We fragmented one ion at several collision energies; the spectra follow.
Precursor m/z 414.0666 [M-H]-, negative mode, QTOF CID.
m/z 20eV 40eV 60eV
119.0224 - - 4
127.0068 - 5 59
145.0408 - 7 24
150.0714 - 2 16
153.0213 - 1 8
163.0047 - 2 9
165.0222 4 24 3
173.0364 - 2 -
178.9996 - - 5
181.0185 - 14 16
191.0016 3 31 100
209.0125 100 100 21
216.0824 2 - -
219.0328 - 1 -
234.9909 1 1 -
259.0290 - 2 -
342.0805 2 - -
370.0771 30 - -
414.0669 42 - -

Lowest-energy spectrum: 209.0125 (C9H6ClN2O2-) on top. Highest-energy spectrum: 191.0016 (C9H4ClN2O-) on top.
formula	C20H15ClFN3O4
smiles	O=C(OCc1cc(=O)n2cc(Cl)ccc2n1)C1CCN(c2ccc(F)cc2)C1=O
